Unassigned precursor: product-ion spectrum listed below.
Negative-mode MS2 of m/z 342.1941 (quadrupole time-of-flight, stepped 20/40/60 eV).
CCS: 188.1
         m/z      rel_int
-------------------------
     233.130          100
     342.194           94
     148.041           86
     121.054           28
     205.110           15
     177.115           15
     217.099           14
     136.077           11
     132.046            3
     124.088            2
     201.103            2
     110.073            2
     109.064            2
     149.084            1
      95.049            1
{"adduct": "[M-H]-", "formula": "C18H25N5O2", "smiles": "CCc1nc(CN2CCCC2C(=O)Nc2cc(C)ccc2OC)n[nH]1"}
